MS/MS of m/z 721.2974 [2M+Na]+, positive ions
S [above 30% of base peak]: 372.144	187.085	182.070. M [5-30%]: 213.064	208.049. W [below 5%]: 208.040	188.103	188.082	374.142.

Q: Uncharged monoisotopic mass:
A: 349.1539
Q: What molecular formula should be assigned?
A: C19H19N5O2
Q: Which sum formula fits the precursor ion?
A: C38H38N10NaO4+
Q: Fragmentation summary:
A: 213.064 C10H10N2NaO2+; 187.085 C9H12N2NaO+; 182.070 C9H9N3Na+
Q: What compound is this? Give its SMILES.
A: O=C(CCNC(=O)Nc1ccn(-c2ccccc2)n1)Nc1ccccc1
Q: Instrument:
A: Bruker timsTOF Pro 2
Q: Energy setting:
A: 60 eV
Q: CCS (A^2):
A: 274.3
